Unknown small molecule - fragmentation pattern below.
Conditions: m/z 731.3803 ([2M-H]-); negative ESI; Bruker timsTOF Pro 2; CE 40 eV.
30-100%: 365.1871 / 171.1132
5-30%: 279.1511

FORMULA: C22H26N2O3
SMILES: CC(CC(=O)O)N1CCN(C(=O)C(c2ccccc2)c2ccccc2)CC1
